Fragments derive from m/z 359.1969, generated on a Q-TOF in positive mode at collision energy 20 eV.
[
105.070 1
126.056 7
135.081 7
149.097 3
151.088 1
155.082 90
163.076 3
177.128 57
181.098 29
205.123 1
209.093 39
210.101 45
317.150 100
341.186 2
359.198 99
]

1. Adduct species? [M+H]+
2. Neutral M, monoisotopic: 358.1893
3. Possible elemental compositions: C20H26N2O4 (+1.0 ppm), C13H32ClN4O3P (-1.2 ppm), C10H28Cl2N10 (+5.8 ppm), C20H29ClF2O (+5.9 ppm), C18H25F3N2O2 (+7.8 ppm); 53 CHNOPSFCl formulas within 10 ppm
4. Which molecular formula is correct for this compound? C20H26N2O4
5. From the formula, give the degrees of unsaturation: 9
6. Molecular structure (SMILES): Cc1ccc(C(C)C)c(OC(C)C(=O)N2CC(c3cc(CO)on3)C2)c1
